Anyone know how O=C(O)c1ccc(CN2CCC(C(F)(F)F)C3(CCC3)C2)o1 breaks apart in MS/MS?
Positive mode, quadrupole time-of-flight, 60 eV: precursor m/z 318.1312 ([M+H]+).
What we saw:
69.0343 114 C4H5O+
79.0185 999
81.0343 45
97.0290 495
125.0238 496 C6H5O3+
